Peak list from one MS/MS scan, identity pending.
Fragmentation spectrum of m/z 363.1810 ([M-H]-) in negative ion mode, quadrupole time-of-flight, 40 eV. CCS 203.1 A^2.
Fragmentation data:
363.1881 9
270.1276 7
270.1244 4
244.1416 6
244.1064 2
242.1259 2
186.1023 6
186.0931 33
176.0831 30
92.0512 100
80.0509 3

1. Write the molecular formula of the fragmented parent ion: C21H23N4O2-
2. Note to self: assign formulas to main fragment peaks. 270.1244 C15H16N3O2-; 244.1416 C14H18N3O-; 186.1023 C11H12N3-; 92.0512 C6H6N-; 80.0509 C5H6N-
3. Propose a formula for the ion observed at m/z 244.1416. C14H18N3O-
4. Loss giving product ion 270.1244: C6H7N
5. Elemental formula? C21H24N4O2
6. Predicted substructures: amide, secondary amine, benzene ring, pyridine, piperidine
7. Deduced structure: C1Cc2ccc(C(=O)N3CCC(C(=O)Nc4ccccc4)CC3)nc2CN1
